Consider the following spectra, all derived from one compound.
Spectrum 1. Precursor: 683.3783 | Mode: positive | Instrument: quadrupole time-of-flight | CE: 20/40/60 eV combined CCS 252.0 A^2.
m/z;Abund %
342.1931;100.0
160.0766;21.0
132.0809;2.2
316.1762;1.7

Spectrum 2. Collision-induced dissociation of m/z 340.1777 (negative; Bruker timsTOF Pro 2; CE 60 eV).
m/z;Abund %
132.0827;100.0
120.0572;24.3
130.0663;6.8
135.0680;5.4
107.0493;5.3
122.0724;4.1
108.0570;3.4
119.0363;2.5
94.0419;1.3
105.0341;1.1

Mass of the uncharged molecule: 341.1855 from 683.3783 as [2M+H]+, 341.1850 from 340.1777 as [M-H]-.
{"formula": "C18H23N5O2", "fragments": "from the [2M+H]+ precursor, 342.1931 C18H24N5O2+; 160.0766 C10H10NO+", "smiles": "Cc1nc(C2CC2)ccc1C(=O)N(C)CC1OCCC1c1ncn[nH]1"}
